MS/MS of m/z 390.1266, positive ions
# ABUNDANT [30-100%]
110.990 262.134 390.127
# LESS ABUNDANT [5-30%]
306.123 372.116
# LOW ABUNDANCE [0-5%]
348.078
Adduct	[M+H]+
Formula	C22H19N3O2S
Fragments	306.123 C18H16N3O2+, 262.134 C17H16N3+, 110.990 C5H3OS+
Smiles	c1(C(C)C)ccc(NC(=O)c2cccs2)c(-c2nc3ccccc3[nH]c2=O)c1
Instrument	Orbitrap ID-X
Collision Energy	20% (normalized)
